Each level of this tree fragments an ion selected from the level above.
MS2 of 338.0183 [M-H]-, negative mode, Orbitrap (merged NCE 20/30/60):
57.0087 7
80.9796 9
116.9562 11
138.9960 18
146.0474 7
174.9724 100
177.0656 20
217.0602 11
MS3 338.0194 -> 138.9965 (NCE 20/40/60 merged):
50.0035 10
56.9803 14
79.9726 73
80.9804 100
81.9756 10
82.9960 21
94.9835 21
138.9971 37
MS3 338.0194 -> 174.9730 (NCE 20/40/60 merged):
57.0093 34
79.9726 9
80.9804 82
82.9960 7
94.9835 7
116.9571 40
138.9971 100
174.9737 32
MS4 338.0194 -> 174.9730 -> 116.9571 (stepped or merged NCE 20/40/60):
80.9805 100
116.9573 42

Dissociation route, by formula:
C14H13ClN3OS2- -(C9H10ClNS)-> C5H3N2OS-
C14H13ClN3OS2- -(C9H9NS)-> C5H4ClN2OS- -(CH2N2O)-> C4H2ClS-
Question: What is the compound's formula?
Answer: C14H14ClN3OS2
Question: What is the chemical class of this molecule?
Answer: Organoheterocyclic compounds > Thiophenes > Thiophene carboxylic acids and derivatives
Question: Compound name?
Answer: 2-[(5-chloro-2-thienyl)carbonyl]-N-(1-phenylethyl)hydrazinecarbothioamide
Question: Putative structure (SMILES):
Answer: CC(NC(=S)NNC(=O)c1ccc(Cl)s1)c1ccccc1
